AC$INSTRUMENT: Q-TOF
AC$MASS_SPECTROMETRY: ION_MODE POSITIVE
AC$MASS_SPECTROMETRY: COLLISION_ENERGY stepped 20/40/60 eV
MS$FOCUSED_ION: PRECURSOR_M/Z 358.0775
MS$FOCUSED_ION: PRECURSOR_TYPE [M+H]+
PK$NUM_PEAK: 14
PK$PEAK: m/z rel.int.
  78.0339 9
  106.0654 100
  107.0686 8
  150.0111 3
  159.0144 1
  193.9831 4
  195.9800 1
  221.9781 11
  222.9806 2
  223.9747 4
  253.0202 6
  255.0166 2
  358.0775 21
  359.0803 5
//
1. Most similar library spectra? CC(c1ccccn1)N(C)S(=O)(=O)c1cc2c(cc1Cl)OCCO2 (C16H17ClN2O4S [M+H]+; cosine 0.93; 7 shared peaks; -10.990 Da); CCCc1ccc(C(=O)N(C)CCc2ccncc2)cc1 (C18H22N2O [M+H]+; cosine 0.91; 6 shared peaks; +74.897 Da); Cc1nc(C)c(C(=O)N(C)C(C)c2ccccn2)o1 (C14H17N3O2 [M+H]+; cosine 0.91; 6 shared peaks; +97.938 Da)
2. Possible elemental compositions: C18H16ClN3OS (-0.1 ppm), C12H15ClF3N3O4 (-0.3 ppm), C11H18ClF5NO2P (+5.2 ppm), C13H16N3O7P (-6.6 ppm), C19H14F2NO2P (-7.8 ppm); 121 CHNOPSFCl formulas within 10 ppm
3. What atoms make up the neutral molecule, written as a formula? C18H16ClN3OS
4. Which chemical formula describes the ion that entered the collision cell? C18H17ClN3OS+
5. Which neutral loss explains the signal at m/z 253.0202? C7H7N
6. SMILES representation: CN(CCc1ccccn1)C(=O)c1csc(-c2ccc(Cl)cc2)n1
